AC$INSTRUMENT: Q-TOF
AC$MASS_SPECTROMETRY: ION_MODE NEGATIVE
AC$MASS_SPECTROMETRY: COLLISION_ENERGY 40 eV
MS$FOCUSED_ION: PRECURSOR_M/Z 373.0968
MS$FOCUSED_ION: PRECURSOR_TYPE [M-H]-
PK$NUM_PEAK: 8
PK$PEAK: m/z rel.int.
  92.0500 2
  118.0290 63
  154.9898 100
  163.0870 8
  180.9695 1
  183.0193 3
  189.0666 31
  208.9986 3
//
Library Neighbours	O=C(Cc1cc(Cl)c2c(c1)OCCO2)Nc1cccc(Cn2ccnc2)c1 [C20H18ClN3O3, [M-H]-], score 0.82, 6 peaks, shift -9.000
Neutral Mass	374.1033
Formula	C19H19ClN2O4
Groups	amide, benzene ring, aryl chloride
Smiles	CCNC(=O)c1cccc(NC(=O)Cc2cc(Cl)c3c(c2)OCCO3)c1
